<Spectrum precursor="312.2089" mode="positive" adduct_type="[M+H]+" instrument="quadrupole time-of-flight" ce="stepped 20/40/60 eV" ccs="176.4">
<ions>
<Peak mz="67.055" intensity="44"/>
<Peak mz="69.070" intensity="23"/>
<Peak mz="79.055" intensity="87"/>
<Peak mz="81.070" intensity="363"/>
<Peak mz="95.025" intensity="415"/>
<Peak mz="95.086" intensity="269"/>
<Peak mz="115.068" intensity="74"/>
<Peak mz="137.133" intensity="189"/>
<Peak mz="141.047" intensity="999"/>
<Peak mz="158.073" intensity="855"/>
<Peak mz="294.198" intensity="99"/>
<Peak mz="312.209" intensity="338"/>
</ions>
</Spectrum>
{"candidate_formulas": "C18H30ClNO (+0.1 ppm), C9H26FN9S (+0.1 ppm), C17H30NO2P (+0.7 ppm), C16H26FN3O2 (+2.3 ppm), C15H31ClFNO2 (-3.6 ppm); 14 CHNOPSFCl formulas within 10 ppm", "formula": "C16H26FN3O2", "precursor_ion": "C16H27FN3O2+", "smiles": "CC(C)C(NC(=O)c1cnn(CCF)c1)C1(CO)CCCC1"}
